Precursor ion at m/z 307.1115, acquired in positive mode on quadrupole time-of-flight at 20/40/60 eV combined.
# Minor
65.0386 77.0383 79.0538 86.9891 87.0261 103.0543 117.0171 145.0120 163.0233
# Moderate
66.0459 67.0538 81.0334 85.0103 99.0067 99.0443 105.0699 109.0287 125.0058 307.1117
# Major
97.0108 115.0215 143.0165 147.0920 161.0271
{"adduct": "[M+H]+", "neutral_mass": "306.1038", "precursor_ion": "C15H19N2O3S+", "fragments": "147.0920 C9H11N2+; 115.0215 C5H7OS+; 97.0108 C5H5S+; 85.0103 C4H5S+; 67.0538 C5H7+", "diagnostic_ions": "77.0383 = phenyl", "formula": "C15H18N2O3S", "rdbe": "8", "groups": "benzene ring", "smiles": "CCc1ccc(-c2noc(CC3CCCS3(=O)=O)n2)cc1"}
